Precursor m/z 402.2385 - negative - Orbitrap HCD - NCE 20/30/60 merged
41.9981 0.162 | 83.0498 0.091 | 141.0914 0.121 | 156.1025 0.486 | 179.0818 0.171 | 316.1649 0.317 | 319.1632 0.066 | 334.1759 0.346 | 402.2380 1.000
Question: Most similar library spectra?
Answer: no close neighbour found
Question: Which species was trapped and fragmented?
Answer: [M-H]-
Question: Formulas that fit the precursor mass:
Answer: C12H31F2N9O4 (-2.3 ppm), C22H33N3O4 (-3.3 ppm), C18H29N9O2 (+3.4 ppm), C14H34FN5O7 (+3.8 ppm), C25H35ClFN (+3.9 ppm); 23 CHNOPSFCl formulas within 5 ppm
Question: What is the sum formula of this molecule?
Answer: C22H33N3O4
Question: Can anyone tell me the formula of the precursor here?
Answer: C22H32N3O4-
Question: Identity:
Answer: HDAC-IN-3
Question: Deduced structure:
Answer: O=C(CCc1ccc(CNC(C(=O)OC2CCCC2)C2CCCCC2)cn1)NO
